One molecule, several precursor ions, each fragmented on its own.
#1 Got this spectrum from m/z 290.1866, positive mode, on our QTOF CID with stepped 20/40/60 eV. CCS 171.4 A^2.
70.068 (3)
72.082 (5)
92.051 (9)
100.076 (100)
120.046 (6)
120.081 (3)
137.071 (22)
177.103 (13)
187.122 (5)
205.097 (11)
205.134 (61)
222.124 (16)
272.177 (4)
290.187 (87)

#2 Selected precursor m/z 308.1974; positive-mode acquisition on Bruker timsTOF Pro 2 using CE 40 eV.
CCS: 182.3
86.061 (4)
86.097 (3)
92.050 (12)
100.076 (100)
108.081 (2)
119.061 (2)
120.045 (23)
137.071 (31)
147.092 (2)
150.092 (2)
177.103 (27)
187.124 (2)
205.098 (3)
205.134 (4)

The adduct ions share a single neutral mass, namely 307.1899 from 290.1866 as [M+H-H2O]+, 307.1901 from 308.1974 as [M+H]+.
Formula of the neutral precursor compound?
C16H25N3O3
Interpreted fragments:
from the [M+H-H2O]+ precursor, 222.124 C11H16N3O2+, 205.134 C12H17N2O+, 177.103 C10H13N2O+, 137.071 C7H9N2O+, 100.076 C5H10NO+
Compound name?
N-[(2S)-3-hydroxy-3-methylbutan-2-yl]-5-[(morpholin-4-yl)methyl]pyridine-2-carboxamide
Deduced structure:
CC(NC(=O)c1ccc(CN2CCOCC2)cn1)C(C)(C)O
